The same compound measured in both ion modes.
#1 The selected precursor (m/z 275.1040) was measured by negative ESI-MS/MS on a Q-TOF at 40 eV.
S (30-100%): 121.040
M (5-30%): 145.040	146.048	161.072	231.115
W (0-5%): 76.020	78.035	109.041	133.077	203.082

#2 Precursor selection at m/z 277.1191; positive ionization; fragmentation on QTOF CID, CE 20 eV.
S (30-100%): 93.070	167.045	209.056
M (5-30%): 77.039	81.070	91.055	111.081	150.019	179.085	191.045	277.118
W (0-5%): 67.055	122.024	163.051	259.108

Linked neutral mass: 276.1113 from 275.1040 as [M-H]-; 276.1118 from 277.1191 as [M+H]+
Predicted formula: C14H16N2O4. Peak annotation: from the [M+H]+ precursor, 209.056 C9H9N2O4+; 191.045 C9H7N2O3+; 167.045 C7H7N2O3+; 150.019 C7H4NO3+; 93.070 C7H9+. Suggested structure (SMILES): O=C(O)c1ccc(C(=O)NC2COC3(CCC3)C2)nc1. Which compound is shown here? 6-({5-oxaspiro[3.4]octan-7-yl}carbamoyl)pyridine-3-carboxylic acid.
